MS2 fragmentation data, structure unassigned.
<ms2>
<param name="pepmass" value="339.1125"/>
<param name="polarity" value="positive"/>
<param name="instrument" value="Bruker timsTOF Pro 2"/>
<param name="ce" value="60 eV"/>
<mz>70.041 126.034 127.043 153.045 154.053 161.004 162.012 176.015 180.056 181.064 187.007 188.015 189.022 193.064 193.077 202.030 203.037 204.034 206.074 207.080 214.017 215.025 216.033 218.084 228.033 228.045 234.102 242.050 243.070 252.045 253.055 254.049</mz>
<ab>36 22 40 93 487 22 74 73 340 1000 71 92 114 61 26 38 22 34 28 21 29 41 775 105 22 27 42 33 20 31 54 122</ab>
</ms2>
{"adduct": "[M+H]+", "neutral_mass": "338.1047", "precursor_ion": "C17H16ClN6+", "fragments": "216.033 C11H7ClN3+, 180.056 C11H6N3+, 154.053 C10H6N2+", "formula": "C17H15ClN6", "rdbe": "13", "groups": "aniline nitrogen, nitrile, benzene ring, pyridine, piperidine, aryl chloride", "smiles": "N#Cc1cnc2ccc(Cl)cc2c1N1CCC(n2cncn2)CC1"}
